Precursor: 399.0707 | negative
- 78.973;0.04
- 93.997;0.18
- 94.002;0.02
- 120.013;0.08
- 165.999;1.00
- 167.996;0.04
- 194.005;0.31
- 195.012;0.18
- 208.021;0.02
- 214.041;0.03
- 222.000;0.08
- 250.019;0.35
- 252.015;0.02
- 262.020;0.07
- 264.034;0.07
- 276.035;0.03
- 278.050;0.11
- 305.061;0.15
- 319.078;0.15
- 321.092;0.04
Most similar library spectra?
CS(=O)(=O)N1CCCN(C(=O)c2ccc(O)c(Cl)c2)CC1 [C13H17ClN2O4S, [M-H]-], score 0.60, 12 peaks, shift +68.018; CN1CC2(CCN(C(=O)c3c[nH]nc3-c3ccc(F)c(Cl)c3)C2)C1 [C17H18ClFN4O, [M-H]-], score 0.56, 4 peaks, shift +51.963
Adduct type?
[M-H]-
What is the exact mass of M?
400.0772
Formula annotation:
C16H18ClFN4O3S
Note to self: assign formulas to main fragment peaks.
305.061 C14H11ClFN4O-; 250.019 C11H6ClFN3O-; 93.997 CH4NO2S-
Which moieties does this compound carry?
amide; sulfonamide; benzene ring; piperazine; pyrazole; aryl fluoride; aryl chloride
Structure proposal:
CC1CN(C(=O)c2c[nH]nc2-c2ccc(F)c(Cl)c2)CCN1S(C)(=O)=O
Which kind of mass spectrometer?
Bruker timsTOF Pro 2
Which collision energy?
60 eV
Collision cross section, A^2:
186.7
